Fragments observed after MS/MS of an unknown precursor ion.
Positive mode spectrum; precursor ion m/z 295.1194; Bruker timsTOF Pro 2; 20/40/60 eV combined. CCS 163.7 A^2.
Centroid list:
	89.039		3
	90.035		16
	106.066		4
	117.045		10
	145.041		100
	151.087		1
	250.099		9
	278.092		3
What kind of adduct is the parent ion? [M+H]+
What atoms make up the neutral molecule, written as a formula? C16H14N4O2
What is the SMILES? c1ccc2c(C(=O)Nc3ccc(CC(N)=O)cc3)n[nH]c2c1
